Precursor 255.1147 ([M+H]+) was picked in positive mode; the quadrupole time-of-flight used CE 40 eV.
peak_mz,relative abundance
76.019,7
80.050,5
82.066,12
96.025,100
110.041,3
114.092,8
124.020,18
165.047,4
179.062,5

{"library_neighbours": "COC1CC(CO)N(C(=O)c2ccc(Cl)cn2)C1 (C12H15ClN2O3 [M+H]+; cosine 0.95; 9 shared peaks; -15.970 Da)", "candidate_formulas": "C14H19ClO2 (+0.3 ppm), C9H16F2N2O4 (-1.5 ppm), C12H15FN2O3 (+3.0 ppm), C10H12F2N6 (-6.8 ppm); 18 CHNOPSFCl formulas within 10 ppm", "formula": "C12H15FN2O3", "fragments": "179.062 C9H8FN2O+, 124.020 C6H3FNO+, 114.092 C6H12NO+, 96.025 C5H3FN+, 82.066 C5H8N+", "rdbe": "6", "smiles": "COC1CC(CO)N(C(=O)c2ccc(F)cn2)C1", "name": "[(2S,4S)-1-(5-fluoropyridine-2-carbonyl)-4-methoxypyrrolidin-2-yl]methanol"}
